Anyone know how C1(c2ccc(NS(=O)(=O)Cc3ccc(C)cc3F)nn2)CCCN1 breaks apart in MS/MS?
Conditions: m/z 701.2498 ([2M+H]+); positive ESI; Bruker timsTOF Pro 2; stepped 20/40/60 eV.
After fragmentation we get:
351.129:100 287.167:20 258.140:9 218.109:11 165.113:10 148.088:2 123.061:7
